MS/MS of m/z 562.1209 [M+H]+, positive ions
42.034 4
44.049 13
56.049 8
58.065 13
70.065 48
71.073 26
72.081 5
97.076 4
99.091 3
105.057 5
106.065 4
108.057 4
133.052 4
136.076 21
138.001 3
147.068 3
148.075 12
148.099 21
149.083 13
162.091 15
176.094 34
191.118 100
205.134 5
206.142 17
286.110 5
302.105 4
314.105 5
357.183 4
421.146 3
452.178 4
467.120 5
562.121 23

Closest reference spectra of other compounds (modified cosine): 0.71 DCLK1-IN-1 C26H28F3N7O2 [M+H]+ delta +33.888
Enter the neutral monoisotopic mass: 561.1158
What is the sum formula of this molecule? C23H28BrN7O3S
Give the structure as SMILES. CNS(=O)(=O)c1ccccc1Nc1nc(Nc2ccc(N3CCN(C)CC3)cc2OC)ncc1Br
What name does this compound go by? ALK inhibitor 1
MS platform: Orbitrap ID-X, MSn scans merged into one pseudo-MS2
Collision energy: NCE 20/40/45/60 merged
